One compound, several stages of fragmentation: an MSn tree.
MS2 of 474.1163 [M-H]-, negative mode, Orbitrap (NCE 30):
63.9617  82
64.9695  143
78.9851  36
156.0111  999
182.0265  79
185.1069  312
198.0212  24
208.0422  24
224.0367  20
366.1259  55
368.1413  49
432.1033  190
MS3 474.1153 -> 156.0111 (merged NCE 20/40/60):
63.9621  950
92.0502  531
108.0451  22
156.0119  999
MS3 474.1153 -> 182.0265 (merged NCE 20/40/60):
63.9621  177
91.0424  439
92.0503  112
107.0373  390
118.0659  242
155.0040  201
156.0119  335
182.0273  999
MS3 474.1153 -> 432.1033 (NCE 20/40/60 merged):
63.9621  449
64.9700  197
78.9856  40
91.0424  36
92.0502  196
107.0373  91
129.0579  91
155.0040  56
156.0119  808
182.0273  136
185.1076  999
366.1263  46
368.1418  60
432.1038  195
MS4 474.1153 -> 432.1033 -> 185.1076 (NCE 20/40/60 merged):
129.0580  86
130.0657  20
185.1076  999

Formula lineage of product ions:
C22H24N3O5S2- -(C2H2O)-> C20H22N3O4S2- -(C8H9NO4S2)-> C12H13N2-
Question: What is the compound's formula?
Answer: C22H25N3O5S2
Question: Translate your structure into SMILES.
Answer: CC(=O)Nc1ccc(S(=O)(=O)C2CS(=O)(=O)CC2NCCc2c[nH]c3ccccc23)cc1
